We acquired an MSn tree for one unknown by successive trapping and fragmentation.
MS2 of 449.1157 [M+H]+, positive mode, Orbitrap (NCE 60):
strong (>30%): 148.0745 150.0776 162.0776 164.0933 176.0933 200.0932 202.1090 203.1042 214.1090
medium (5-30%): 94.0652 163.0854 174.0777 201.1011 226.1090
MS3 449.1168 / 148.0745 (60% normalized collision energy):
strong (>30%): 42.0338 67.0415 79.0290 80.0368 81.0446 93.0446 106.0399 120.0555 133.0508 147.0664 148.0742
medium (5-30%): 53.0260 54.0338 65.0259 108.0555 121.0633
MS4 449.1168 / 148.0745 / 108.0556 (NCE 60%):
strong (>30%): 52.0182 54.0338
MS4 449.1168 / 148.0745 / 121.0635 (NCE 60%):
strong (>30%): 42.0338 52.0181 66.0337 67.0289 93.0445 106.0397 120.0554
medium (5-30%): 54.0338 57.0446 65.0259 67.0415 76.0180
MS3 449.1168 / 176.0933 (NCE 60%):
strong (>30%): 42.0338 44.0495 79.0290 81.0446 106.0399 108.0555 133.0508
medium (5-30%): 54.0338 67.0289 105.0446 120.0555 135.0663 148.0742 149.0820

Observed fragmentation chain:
C19H22ClN6O3S+, minus C11H12ClNO3S gives C8H10N5+
What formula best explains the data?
C19H21ClN6O3S
Canonical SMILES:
COc1ccc(Cl)cc1S(=O)(=O)N1CC2CN(c3ncnc4c3ncn4C)CC2C1
